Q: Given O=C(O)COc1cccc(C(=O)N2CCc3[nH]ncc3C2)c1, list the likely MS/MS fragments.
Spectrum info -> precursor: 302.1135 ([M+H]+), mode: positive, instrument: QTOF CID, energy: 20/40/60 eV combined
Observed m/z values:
302.114 / 23 C15H16N3O4+
179.035 / 100 C9H7O4+
151.039 / 16 C8H7O3+
121.029 / 5 C7H5O2+
109.029 / 12
93.033 / 7 C6H5O+
92.026 / 8 C4H2N3+
77.039 / 7 C6H5+
CCS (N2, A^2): 170.5
